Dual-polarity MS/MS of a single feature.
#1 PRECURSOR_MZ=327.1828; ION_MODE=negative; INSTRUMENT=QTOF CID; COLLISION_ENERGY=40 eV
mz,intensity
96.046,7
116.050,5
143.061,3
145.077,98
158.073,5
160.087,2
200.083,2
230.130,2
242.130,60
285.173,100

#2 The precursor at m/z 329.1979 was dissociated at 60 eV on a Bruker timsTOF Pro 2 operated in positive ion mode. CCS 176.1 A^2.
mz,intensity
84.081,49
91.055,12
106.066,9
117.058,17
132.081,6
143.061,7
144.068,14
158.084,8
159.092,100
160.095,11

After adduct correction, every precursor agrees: 328.1901 from 327.1828 as [M-H]-; 328.1906 from 329.1979 as [M+H]+.
formula: C18H24N4O2
fragments: from the [M-H]- precursor, 285.173 C16H21N4O-; 242.130 C14H16N3O-; 145.077 C9H9N2-; 116.050 C8H6N-; 96.046 C5H6NO-
name: 1-acetyl-N-[(1,7-dimethyl-1H-1,3-benzodiazol-2-yl)methyl]-3-methylpyrrolidine-3-carboxamide
smiles: CC(=O)N1CCC(C)(C(=O)NCc2nc3cccc(C)c3n2C)C1
